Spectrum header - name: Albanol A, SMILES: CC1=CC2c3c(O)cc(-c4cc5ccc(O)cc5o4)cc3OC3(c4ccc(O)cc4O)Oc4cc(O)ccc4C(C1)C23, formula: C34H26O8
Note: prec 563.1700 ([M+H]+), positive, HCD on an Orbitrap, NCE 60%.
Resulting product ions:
Major (30-100%): 123.044 [C7H7O2+]. Moderate (5-30%): 67.054 [C5H7+]; 95.049 [C6H7O+]; 255.065 [C15H11O4+]; 387.086 [C23H15O6+]; 425.102 [C26H17O6+]; 441.134 [C27H21O6+]. Minor (0-5%): 161.059; 211.075 [C14H11O2+]; 227.034 [C13H7O4+]; 227.070 [C14H11O3+].
